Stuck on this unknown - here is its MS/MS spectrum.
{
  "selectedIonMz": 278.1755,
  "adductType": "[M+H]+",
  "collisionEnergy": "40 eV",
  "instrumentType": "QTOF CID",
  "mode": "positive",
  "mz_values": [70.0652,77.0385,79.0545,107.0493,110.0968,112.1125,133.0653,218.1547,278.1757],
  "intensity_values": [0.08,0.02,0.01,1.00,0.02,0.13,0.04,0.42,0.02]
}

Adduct [M+H]+ -> M = 278.1755 - 1.0073 = 277.1682 Da
8 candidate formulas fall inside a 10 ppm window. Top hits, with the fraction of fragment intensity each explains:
C16H23NO3 +1.6 ppm, 100%
C11H24ClN5O +4.6 ppm, 38%
C10H24N5O2P +5.3 ppm, 39%
C9H20FN7O2 +7.1 ppm, 39%
C14H20FN5 -7.4 ppm, 16%
Fragment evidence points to C16H23NO3; deviation +1.6 ppm, 6 rings plus double bonds.
Top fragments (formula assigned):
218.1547 C14H20NO+, loss of acetic acid (C2H4O2)
133.0653 C9H9O+, loss of C7H15NO2
112.1125 C7H14N+, loss of C9H10O3
107.0493 C7H7O+, loss of C9H17NO2; hydroxybenzyl
70.0652 C4H8N+, loss of C12H16O3
Verdict: C(CC1CCN(CCC(=O)O)CC1)c1ccc(O)cc1 (formula C16H23NO3).
